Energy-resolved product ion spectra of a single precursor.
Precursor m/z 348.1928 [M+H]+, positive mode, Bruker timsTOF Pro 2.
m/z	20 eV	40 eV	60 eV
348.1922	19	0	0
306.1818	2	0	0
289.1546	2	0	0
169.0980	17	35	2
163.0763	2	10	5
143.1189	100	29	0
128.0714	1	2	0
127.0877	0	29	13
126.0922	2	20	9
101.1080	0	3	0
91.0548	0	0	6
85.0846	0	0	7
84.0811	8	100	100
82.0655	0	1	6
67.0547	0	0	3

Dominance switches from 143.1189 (C7H15N2O+) to 84.0811 (C5H10N+) across the collision energy range.
Fragments: 169.0980 C8H13N2O2+; 163.0763 C10H11O2+; 143.1189 C7H15N2O+; 127.0877 C6H11N2O+; 126.0922 C7H12NO+; 84.0811 C5H10N+
Formula: C18H25N3O4
Smiles: CC(=O)NC1CCCN(C(=O)NCCc2ccc3c(c2)OCCO3)C1
Name: N-[2-(2,3-dihydro-1,4-benzodioxin-6-yl)ethyl]-3-acetamidopiperidine-1-carboxamide
